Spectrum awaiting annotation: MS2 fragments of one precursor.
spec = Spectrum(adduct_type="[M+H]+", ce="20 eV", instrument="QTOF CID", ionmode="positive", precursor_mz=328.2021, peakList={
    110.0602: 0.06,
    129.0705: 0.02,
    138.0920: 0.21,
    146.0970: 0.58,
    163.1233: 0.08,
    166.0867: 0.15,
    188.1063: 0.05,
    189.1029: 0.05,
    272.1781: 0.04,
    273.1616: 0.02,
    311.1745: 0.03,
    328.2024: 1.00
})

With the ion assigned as [M+H]+, the free molecule has mass 328.2021 - 1.0073 = 327.1948.
Formula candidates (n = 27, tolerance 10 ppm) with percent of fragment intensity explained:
C19H25N3O2 +0.4 ppm, 100%
C16H26FN3O3 -3.0 ppm, 88%
C12H22FN9O +5.2 ppm, 84%
C16H29N3O2S -9.9 ppm, 84%
The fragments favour C19H25N3O2 (+0.4 ppm; RDBE 9).
The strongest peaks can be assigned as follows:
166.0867 C9H12NO2+, loss of C10H14N2
163.1233 C10H15N2+, loss of C9H11NO2
146.0970 C10H12N+, loss of C9H14N2O2
138.0920 C8H12NO+, loss of C11H14N2O
110.0602 C6H8NO+, loss of C13H18N2O
Assign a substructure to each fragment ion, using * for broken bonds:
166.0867 *C(=O)Cc1c(CC)noc1CC
163.1233 *N1CC(N)C(c2ccccc2)C1
138.0920 *Cc1c(CC)noc1CC
Assigned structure CCc1noc(CC)c1CC(=O)N1CC(N)C(c2ccccc2)C1; molecular formula C19H25N3O2.
